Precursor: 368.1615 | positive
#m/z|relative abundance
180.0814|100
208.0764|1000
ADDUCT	[M+H]+
FORMULA	C20H21N3O4
FRAGMENTS	208.0764 C14H10NO+, 180.0814 C13H10N+
SMILES	COCC(=O)N(C)CC(=O)NC(c1cccnc1)c1cc2ccccc2o1
INSTRUMENT	Bruker timsTOF Pro 2
COLLISION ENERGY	40 eV
CCS	188.8
